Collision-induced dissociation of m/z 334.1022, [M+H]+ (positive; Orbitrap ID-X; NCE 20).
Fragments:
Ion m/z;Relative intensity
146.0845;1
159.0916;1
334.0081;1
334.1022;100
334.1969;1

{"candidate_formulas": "C16H16FN3O2S (+0.6 ppm), C9H24N3O4PS2 (+1.0 ppm), C11H19F3NO5P (-1.1 ppm), C13H17F2N3O3S (-2.8 ppm); 34 CHNOPSFCl formulas within 5 ppm", "formula": "C16H16FN3O2S"}
